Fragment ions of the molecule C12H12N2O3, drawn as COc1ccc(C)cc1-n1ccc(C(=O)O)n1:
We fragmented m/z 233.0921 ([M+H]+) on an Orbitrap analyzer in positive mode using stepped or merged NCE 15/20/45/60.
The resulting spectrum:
117.0573: 91
129.0447: 82
143.0604: 240 C9H7N2+
157.0397: 96 C9H5N2O+
172.0633: 97 C10H8N2O+
215.0816: 404 C12H11N2O2+
218.0687: 188 C11H10N2O3+
233.0919: 999 C12H13N2O3+
